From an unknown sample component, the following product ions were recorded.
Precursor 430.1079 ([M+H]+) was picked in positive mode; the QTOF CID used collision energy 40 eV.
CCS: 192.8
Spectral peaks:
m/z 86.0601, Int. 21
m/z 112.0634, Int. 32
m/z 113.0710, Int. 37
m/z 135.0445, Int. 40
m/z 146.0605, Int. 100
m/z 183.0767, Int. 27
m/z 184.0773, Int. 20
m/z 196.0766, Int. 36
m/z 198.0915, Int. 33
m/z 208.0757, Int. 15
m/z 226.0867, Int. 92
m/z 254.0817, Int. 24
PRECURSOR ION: C20H20N3O6S+
FRAGMENTS: 254.0817 C15H12NO3+, 226.0867 C14H12NO2+, 198.0915 C13H12NO+, 196.0766 C13H10NO+, 146.0605 C9H8NO+, 135.0445 C8H7O2+, 113.0710 C5H9N2O+, 112.0634 C5H8N2O+
FORMULA: C20H19N3O6S
SMILES: Cc1noc(NS(=O)(=O)c2ccc(NC(=O)C3COc4ccccc4O3)cc2)c1C
NAME: N-{4-[(3,4-dimethyl-1,2-oxazol-5-yl)sulfamoyl]phenyl}-2,3-dihydro-1,4-benzodioxine-2-carboxamide
